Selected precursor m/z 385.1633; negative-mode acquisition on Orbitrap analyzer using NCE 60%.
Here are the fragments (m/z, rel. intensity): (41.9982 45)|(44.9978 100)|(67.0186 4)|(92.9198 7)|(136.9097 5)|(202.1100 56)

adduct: [M+HCOO]-
candidate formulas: C17H20N6O2 (+1.0 ppm), C14H24ClF3N4 (+2.8 ppm), C16H33ClOS2 (-3.1 ppm); 25 CHNOPSFCl formulas within 5 ppm
formula: C17H20N6O2
diagnostic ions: 41.9982 = cyanate
groups: amide, furan, pyrazole, pyrimidine
smiles: Cc1cc(C)n(-c2cc(NCCNC(=O)c3ccco3)nc(C)n2)n1
